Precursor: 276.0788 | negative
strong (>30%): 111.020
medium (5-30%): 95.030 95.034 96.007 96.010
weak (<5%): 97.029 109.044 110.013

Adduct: [M-H]-
Formula: C13H12FN3O3
Smiles: O=C(Cn1[nH]c(=O)ccc1=O)NCc1cccc(F)c1
Instrument: Bruker timsTOF Pro 2
Collision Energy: 60 eV
Ccs: 163.8
